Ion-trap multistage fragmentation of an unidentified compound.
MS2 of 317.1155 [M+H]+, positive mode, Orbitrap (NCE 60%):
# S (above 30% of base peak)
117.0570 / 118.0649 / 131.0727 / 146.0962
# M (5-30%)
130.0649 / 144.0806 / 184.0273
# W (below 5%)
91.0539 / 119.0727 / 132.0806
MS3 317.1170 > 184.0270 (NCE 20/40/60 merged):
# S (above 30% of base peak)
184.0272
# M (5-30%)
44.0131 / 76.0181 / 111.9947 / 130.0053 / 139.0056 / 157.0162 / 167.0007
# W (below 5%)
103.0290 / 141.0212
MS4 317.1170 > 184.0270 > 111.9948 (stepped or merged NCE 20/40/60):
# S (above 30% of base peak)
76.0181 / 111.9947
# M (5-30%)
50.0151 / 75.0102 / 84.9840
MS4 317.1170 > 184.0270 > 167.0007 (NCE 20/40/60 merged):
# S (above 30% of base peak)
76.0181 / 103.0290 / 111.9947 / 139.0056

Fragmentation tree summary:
C16H18ClN4O+ -(C9H11N)-> C7H7ClN3O+ -(C2H4N2O)-> C5H3ClN+
C16H18ClN4O+ -(C9H11N)-> C7H7ClN3O+ -(H3N)-> C7H4ClN2O+
Which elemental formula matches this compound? C16H17ClN4O
Give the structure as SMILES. NC(=O)c1cnc(N2CCC(c3ccccn3)CC2)c(Cl)c1
